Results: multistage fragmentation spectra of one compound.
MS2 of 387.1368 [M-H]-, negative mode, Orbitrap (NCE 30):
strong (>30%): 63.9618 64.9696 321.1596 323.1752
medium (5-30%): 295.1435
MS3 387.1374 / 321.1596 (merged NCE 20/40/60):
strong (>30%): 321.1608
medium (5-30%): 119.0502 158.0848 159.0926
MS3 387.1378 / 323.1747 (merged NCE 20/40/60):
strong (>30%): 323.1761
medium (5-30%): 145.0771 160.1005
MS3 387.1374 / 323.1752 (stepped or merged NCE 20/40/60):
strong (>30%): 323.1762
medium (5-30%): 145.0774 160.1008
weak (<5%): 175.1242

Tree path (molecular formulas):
C20H23N2O4S-, minus H2O2S gives C20H21N2O2-
C20H23N2O4S-, minus O2S gives C20H23N2O2-
C20H23N2O4S-, minus O2S gives C20H23N2O2-
What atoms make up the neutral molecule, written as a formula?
C20H24N2O4S
Write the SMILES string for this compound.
COc1ccc(CCC(=O)Nc2ccc(N3CCCCS3(=O)=O)cc2)cc1
